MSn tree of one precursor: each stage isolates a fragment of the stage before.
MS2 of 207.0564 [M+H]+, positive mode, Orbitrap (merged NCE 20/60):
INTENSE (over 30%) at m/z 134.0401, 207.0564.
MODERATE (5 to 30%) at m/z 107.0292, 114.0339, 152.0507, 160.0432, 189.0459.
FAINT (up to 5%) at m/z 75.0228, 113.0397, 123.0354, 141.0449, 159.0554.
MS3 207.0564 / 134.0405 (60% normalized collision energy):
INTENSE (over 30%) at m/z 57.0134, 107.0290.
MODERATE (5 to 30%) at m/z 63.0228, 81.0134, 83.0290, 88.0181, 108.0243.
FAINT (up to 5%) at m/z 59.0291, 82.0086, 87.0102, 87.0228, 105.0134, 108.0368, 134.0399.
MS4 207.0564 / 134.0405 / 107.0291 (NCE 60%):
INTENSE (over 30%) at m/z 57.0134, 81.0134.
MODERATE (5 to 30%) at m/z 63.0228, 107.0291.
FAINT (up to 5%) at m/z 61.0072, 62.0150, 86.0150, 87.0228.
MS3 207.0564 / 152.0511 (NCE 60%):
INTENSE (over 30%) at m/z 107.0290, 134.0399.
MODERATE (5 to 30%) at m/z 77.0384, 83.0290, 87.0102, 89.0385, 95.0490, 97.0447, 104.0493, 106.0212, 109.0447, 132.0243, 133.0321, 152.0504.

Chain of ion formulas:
C10H8FN2O2+, minus C2HNO gives C8H7FNO+
Which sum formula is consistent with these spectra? C10H7FN2O2
Any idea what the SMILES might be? c1cccc(F)c1-n1ccc(C(=O)O)n1
